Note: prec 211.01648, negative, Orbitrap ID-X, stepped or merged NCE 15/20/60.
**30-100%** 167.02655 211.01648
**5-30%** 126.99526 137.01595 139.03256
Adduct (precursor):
[M-H]-
Which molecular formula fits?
C10H9ClO3
Which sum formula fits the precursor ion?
C10H8ClO3-
What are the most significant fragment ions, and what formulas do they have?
167.02655 C9H8ClO-, 137.01595 C8H6Cl-
Groups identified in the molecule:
carboxylic acid; benzene ring; aryl chloride
Structure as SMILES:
C(C(=O)O)C1OCc2cc(Cl)ccc21
